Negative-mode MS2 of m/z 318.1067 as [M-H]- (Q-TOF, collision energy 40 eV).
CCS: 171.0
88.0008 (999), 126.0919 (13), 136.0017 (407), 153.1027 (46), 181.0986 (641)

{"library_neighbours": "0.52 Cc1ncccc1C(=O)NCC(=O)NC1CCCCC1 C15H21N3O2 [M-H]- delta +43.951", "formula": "C13H16F3N3O3", "fragments": "181.0986 C9H13N2O2-, 153.1027 C8H13N2O-, 136.0017 C4HF3NO-, 88.0008 C3F2N-", "groups": "amide; trifluoromethyl", "smiles": "O=C(CNC(=O)c1ncoc1C(F)(F)F)NC1CCCCC1"}
